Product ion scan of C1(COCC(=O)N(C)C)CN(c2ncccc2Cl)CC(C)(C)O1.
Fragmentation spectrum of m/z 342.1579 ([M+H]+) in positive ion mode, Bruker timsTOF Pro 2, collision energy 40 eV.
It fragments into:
**BIG PEAKS, 30-100%** 86.0606, 141.0217, 167.0373
**MID-SIZE PEAKS, 5-30%** 111.9952, 131.0609, 153.0217, 159.0921, 165.0228, 179.0374, 183.0323, 183.0689, 195.0688, 221.0844, 239.0952, 270.1006, 324.1482
CCS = 175.4
